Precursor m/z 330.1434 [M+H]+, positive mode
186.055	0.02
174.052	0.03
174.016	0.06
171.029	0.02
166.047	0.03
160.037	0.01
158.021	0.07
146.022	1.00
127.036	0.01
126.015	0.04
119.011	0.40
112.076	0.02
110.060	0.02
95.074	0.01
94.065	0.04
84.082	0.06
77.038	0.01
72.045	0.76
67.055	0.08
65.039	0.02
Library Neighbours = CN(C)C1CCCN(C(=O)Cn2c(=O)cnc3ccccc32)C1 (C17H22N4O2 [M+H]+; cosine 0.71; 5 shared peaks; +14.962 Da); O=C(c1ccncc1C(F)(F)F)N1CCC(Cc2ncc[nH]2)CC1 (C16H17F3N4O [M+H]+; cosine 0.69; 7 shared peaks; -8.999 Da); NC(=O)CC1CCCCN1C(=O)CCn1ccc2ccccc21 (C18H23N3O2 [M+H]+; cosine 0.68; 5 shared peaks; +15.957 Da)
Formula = C15H18F3N3O2
Fragments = 174.016 C7H3F3NO+, 158.021 C7H3F3N+, 146.022 C6H3F3N+, 126.015 C6H2F2N+, 94.065 C6H8N+, 84.082 C5H10N+, 72.045 C3H6NO+, 67.055 C5H7+
Groups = amide, urea, benzene ring, piperidine, aryl fluoride
Smiles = Fc1cc(F)c(NC(=O)C2CCN(C(=O)N(C)C)CC2)cc1F
Instrument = Bruker timsTOF Pro 2
Collision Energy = 60 eV
Ccs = 173.0
